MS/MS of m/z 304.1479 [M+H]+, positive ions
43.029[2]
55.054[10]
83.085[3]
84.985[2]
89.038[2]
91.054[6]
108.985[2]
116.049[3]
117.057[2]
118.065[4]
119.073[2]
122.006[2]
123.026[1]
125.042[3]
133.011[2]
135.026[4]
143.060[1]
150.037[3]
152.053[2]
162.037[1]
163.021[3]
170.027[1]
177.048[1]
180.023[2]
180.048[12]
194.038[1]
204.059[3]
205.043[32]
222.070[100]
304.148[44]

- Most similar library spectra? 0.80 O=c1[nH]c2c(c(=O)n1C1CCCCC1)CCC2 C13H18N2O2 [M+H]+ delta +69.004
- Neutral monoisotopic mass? 303.1405
- What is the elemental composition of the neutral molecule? C16H21N3OS
- Assign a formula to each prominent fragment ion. 222.070 C10H12N3OS+, 205.043 C10H9N2OS+, 204.059 C10H10N3S+, 83.085 C6H11+, 55.054 C4H7+
- Structure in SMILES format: O=c1[nH]c(NC2CCCCC2)nc2sc3c(c12)CCCC3
- MS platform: Orbitrap ID-X, MSn scans merged into one pseudo-MS2
- Which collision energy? stepped or merged NCE 20/40/45/60
